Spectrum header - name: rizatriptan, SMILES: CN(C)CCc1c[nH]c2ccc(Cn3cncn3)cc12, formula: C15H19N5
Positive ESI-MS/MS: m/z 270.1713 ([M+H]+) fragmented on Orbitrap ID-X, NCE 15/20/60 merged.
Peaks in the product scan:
large [over 30%] | 58.065 [C3H8N+]; 158.097 [C11H12N+]; 201.139 [C13H17N2+]
medium [5 to 30%] | 143.073 [C10H9N+]; 156.081 [C11H10N+]; 270.172 [C15H20N5+]
small [up to 5%] | 157.089 [C11H11N+]; 172.112 [C12H14N+]
